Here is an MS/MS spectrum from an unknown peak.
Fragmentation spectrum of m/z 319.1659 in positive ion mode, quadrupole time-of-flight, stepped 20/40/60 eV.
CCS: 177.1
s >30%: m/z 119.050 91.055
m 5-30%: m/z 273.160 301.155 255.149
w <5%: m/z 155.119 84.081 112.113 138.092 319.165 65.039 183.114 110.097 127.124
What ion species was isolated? [M+H]+
Which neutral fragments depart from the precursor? H2O (water) to 301.155; CH2O2 (formic acid (or H2O + CO)) to 273.160
What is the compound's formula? C17H22N2O4
Propose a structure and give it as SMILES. Cc1ccccc1C(=O)NC1CCN(C(C(=O)O)C(C)C)C1=O
